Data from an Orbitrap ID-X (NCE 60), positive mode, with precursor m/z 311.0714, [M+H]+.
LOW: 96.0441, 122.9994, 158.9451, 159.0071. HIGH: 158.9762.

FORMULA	C15H16Cl2N2O
SMILES	O(c1ccccn1)C(C)CNCc1ccc(Cl)c(Cl)c1
